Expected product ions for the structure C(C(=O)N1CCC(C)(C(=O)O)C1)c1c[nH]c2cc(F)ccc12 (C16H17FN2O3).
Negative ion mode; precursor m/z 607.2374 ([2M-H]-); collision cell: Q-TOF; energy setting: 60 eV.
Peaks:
128.072 100 C6H10NO2-
146.041 12 C9H5FN-
174.036 28 C10H5FNO-
259.126 13 C15H16FN2O-
303.115 17 C16H16FN2O3-
